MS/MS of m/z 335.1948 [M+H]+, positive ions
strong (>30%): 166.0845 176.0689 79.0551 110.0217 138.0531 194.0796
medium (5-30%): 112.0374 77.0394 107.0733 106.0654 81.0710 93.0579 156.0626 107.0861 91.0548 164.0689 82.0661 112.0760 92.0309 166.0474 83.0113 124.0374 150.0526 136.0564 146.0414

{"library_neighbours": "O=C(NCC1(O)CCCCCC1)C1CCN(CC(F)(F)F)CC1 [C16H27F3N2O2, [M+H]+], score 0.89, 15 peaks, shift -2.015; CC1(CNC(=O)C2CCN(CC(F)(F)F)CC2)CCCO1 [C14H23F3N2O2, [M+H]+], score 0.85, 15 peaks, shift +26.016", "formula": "C16H25F3N2O2", "precursor_ion": "C16H26F3N2O2+", "rdbe": "4", "groups": "amide, alcohol, tertiary amine, piperidine, trifluoromethyl", "smiles": "O=C(NC1C2CCC(C2)C1CO)C1CCN(CC(F)(F)F)CC1", "instrument": "Bruker timsTOF Pro 2", "collision_energy": "60 eV", "ccs": "177.0"}
